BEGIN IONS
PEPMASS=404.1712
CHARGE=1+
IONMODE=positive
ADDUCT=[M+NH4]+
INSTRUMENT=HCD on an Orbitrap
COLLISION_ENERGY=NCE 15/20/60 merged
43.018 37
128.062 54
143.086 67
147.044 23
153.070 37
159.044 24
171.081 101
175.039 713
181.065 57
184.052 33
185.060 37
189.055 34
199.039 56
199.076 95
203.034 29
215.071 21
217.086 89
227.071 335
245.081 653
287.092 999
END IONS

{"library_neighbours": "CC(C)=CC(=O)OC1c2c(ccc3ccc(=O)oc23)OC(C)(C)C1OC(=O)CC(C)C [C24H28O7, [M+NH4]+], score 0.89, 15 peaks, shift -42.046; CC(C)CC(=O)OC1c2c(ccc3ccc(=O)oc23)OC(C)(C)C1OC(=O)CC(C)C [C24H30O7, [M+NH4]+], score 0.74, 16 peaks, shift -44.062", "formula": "C21H22O7", "fragments": "287.092 C16H15O5+; 245.081 C14H13O4+; 227.071 C14H11O3+; 175.039 C10H7O3+; 171.081 C12H11O+", "class": "Phenylpropanoids and polyketides > Coumarins and derivatives > Pyranocoumarins", "groups": "ester; benzene ring", "name": "Pteryxin", "smiles": "CC=C(C)C(=O)OC1c2c(ccc3ccc(=O)oc23)OC(C)(C)C1OC(C)=O", "reported_from": "Peucedanum japonicum, Seseli gummiferum and others"}
